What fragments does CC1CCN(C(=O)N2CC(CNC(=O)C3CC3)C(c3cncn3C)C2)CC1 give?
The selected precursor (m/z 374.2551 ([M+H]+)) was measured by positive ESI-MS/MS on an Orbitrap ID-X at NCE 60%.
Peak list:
55.054,100 69.033,17 83.085,32 126.091,26 147.091,13 178.097,12 190.097,11 207.124,13
